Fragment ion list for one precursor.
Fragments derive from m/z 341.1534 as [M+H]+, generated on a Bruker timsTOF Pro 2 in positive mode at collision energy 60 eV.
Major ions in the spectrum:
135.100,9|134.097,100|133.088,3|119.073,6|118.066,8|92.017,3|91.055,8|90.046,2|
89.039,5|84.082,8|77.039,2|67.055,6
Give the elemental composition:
C16H24N2O4S
Resolved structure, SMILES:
COCC1CCC1NC(=O)Cc1ccc(S(=O)(=O)N(C)C)cc1
